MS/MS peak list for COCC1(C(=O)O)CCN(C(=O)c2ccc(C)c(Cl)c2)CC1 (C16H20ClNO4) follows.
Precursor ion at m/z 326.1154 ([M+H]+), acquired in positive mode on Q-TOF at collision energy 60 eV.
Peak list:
S, > 30 % at m/z 125.016.
M, 5–30 % at m/z 89.040	99.000	153.011.
W, ≤ 5 % at m/z 153.023.
